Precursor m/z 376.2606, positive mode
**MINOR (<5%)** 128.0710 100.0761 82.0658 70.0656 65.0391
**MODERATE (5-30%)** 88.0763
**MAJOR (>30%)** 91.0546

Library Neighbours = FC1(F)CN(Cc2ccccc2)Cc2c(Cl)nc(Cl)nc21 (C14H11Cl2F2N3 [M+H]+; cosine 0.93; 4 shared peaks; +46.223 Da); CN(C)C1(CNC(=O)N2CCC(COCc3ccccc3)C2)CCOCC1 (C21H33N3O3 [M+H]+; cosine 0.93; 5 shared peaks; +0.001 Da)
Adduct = [M+H]+
Formula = C21H33N3O3
Precursor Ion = C21H34N3O3+
Groups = tertiary amine, urea, benzene ring, morpholine, pyrrolidine
Name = 3-[(benzyloxy)methyl]-N-[2-methyl-2-(morpholin-4-yl)propyl]pyrrolidine-1-carboxamide
Smiles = CC(C)(CNC(=O)N1CCC(COCc2ccccc2)C1)N1CCOCC1
Instrument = Bruker timsTOF Pro 2
Collision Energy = 60 eV
Ccs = 188.9
